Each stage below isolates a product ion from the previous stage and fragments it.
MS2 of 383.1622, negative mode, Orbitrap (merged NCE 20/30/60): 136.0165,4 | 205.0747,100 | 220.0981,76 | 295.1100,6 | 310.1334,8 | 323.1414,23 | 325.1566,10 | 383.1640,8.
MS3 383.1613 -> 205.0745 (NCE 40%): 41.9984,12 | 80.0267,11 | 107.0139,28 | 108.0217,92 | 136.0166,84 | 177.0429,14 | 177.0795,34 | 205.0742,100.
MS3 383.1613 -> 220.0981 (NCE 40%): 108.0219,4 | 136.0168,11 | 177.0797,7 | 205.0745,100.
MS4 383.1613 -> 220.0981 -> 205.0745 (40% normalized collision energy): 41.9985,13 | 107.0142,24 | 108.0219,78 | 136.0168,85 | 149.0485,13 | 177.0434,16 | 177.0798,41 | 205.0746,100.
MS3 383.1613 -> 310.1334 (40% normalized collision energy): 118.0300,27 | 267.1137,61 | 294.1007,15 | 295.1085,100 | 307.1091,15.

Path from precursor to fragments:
C21H23N2O5- -(C10H12NO2)-> C11H11NO3-
C21H23N2O5- -(C9H9NO2)-> C12H14NO3- -(CH3)-> C11H11NO3-
C21H23N2O5- -(C3H5O2)-> C18H18N2O3-
In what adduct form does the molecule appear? [M-H]-
Empirical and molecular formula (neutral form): C21H24N2O5
Canonical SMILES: COc1ccc(NC(=O)COc2ccc(C(=O)N3CCCC3)cc2OC)cc1
